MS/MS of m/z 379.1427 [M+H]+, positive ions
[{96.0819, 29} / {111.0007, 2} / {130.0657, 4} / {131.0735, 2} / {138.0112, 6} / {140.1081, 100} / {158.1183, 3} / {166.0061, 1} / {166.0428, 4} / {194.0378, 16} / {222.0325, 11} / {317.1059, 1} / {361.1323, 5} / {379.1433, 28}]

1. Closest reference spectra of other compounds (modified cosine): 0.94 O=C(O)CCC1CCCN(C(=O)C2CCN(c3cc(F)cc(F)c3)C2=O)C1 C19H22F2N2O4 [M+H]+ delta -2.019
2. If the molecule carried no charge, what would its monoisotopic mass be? 378.1346
3. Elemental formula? C19H23ClN2O4
4. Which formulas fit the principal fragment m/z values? 194.0378 C10H9ClNO+; 140.1081 C8H14NO+; 96.0819 C6H10N+
5. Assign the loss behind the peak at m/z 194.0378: C9H15NO3
6. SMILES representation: C1CCN(C(=O)C2CCN(c3ccc(Cl)cc3)C2=O)CC1CCC(=O)O
7. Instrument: Bruker timsTOF Pro 2
8. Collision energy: stepped 20/40/60 eV
9. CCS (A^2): 190.7
